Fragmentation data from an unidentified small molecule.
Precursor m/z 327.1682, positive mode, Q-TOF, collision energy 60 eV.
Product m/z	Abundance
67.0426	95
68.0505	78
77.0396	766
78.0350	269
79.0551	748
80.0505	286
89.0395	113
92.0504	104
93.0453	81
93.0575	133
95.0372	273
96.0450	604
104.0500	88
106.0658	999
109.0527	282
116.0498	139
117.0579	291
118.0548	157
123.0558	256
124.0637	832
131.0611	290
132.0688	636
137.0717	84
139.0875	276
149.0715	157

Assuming [M+H]+, what neutral mass results? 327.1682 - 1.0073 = 326.1609 Da.
Taking C15H18N8O from the 39 candidates at 10 ppm (+1.7 ppm error, RDBE 11).
Key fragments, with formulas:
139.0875 C7H11N2O+, loss of C8H8N6
132.0688 C8H8N2+, loss of C7H11N6O
131.0611 C8H7N2+, loss of C7H12N6O
123.0558 C6H7N2O+, loss of C9H12N6
117.0579 C8H7N+, loss of C7H12N7O
106.0658 C7H8N+, loss of C8H11N7O
96.0450 C5H6NO+, loss of C10H13N7
80.0505 C5H6N+, loss of C10H13N7O
78.0350 C5H4N+, loss of C10H15N7O
Pieces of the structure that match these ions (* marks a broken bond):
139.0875 *Oc1cccnc1N(C)C
96.0450 *Oc1cccnc1*
80.0505 *c1cccnc1*
78.0350 *c1cccnc1*
The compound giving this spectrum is N,N-dimethyl-3-[(1-{[1,2,3,4]tetrazolo[1,5-b]pyridazin-6-yl}pyrrolidin-3-yl)oxy]pyridin-2-amine, C15H18N8O, SMILES CN(C)c1ncccc1OC1CCN(c2ccc3nnnn3n2)C1.
